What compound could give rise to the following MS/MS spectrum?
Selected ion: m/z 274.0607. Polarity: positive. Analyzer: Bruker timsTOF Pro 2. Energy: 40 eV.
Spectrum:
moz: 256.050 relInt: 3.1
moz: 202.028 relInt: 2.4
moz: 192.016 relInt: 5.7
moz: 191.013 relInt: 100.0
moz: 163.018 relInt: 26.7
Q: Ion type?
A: [M+H]+
Q: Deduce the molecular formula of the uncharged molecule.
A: C11H7F4N3O
Q: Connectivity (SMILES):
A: O=C(Nc1cn[nH]c1)c1cccc(C(F)(F)F)c1F
Q: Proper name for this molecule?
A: 2-fluoro-N-(1H-pyrazol-4-yl)-3-(trifluoromethyl)benzamide
